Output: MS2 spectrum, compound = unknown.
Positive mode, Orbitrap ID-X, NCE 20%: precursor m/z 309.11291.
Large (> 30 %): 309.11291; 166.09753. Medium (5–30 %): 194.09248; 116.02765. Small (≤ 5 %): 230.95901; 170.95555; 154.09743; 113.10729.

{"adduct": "[M+H]+", "formula": "C12H16N6O2S", "smiles": "Cc1nnc(NC(=O)Cn2nc3n(c2=O)CCCCC3)s1"}
